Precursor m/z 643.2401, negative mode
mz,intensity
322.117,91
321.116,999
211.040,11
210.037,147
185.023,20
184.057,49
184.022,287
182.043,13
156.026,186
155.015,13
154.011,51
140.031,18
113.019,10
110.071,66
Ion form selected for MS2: [2M-H]-
Neutral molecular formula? C15H16F2N4O2
Unsaturation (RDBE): 9
Proposed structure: Cc1cc(NC(=O)CN2CCOc3cc(F)c(F)cc32)n(C)n1
Substance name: 2-(6,7-difluoro-3,4-dihydro-2H-1,4-benzoxazin-4-yl)-N-(1,3-dimethyl-1H-pyrazol-5-yl)acetamide
Instrument: Bruker timsTOF Pro 2
CE: stepped 20/40/60 eV
Collision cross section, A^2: 238.7
